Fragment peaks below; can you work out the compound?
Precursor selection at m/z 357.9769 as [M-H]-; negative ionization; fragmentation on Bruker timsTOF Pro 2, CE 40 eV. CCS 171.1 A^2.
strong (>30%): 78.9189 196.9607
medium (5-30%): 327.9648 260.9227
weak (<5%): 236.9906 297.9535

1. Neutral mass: 358.9827
2. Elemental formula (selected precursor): C13H13BrNO4S-
3. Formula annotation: C13H14BrNO4S
4. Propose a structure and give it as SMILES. O=S(=O)(NC1C2COCC21)c1cc(Br)cc2c1OCC2
